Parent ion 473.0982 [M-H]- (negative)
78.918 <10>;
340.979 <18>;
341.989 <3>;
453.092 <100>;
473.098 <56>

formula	C22H24BrFN4O2
diagnostic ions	78.918 = bromide
class	Organoheterocyclic compounds > Diazanaphthalenes > Benzodiazines
name	Vandetanib
smiles	COc1cc2c(Nc3ccc(Br)cc3F)ncnc2cc1OCC1CCN(C)CC1
instrument	Orbitrap ID-X
collision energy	NCE 20
